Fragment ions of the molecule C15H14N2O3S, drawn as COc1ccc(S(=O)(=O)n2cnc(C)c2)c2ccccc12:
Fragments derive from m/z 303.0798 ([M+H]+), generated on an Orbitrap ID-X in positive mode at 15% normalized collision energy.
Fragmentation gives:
# SMALL, ≤ 5 %
175.075
# MEDIUM, 5–30 %
173.060, 303.080, 157.065
# LARGE, > 30 %
221.027
